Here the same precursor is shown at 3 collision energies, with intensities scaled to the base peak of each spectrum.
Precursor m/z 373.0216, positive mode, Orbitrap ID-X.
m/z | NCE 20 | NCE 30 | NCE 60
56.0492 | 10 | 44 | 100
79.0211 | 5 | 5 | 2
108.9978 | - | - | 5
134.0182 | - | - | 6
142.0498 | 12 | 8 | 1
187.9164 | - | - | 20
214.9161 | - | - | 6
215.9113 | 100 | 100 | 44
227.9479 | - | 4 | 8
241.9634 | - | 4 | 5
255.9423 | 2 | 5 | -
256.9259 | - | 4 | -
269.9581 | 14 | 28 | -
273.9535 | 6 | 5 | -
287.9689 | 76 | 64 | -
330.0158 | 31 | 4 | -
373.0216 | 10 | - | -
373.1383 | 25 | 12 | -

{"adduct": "[M+H]+", "fragments": "330.0158 C13H17BrNO2S+, 287.9689 C10H11BrNO2S+, 269.9581 C10H9BrNOS+, 215.9113 C6H3BrNOS+, 187.9164 C5H3BrNS+, 142.0498 C6H8NO3+", "formula": "C14H17BrN2O3S", "smiles": "CC1=C(C(=O)OC(C)C)C(c2ccc(Br)s2)NC(=O)N1C"}
